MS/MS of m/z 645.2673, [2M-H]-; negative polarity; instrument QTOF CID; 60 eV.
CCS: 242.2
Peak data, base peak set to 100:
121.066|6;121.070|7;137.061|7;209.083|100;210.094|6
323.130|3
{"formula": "C16H21NO6", "fragments": "137.061 C8H9O2-, 121.066 C8H9O-", "smiles": "COc1cccc(COC(C)C(=O)N2CCOCC2C(=O)O)c1"}
